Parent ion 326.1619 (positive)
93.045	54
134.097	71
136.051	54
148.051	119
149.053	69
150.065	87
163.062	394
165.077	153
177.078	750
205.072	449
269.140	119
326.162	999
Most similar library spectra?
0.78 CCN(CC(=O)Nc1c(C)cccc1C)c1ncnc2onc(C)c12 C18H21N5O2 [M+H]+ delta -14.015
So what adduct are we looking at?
[M+H]+
Candidate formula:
C17H19N5O2
Equivalents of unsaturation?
11
What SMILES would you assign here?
Cc1cccc(NC(=O)CN(C)c2ncnc3onc(C)c23)c1C
Instrument:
Bruker timsTOF Pro 2
Collision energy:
stepped 20/40/60 eV
CCS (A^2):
180.5
